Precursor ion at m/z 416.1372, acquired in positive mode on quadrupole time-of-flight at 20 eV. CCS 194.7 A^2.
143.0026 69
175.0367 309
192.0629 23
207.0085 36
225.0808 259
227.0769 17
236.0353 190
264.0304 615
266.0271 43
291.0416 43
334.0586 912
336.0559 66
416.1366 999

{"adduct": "[M+H]+", "neutral_mass": "415.1290", "candidate_formulas": "C17H20F3N5O2S (+2.3 ppm), C10H20F6N7O2P (-5.1 ppm), C27H17N3O2 (-5.2 ppm), C15H27Cl2N3O6 (+5.4 ppm); 173 CHNOPSFCl formulas within 10 ppm", "formula": "C17H20F3N5O2S", "smiles": "c1(CNC(=O)CSc2nnnn2C2CCCCC2)ccccc1OC(F)(F)F"}
